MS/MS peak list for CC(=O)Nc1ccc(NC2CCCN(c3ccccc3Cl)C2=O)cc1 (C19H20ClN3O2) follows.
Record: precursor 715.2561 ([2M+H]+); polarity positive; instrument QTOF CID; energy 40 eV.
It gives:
Dominant (> 30 %): 180.0578 203.1184 358.1321
Intermediate (5–30 %): 231.1125 330.1375
Minor (≤ 5 %): 150.0791 340.1219
CCS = 255.4
